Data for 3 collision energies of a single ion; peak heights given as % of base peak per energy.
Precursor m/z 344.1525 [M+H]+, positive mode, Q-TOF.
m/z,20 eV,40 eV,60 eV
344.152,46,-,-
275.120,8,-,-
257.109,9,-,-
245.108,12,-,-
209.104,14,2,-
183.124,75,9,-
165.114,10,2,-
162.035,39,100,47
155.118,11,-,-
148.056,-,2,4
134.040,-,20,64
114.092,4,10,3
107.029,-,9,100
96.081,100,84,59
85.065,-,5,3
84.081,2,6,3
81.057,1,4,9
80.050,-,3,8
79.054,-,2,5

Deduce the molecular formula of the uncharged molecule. C17H18FN5O2
Tentative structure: O=C(c1cc2cc(F)ccc2[nH]1)N1CCCC(O)(Cn2ccnn2)C1
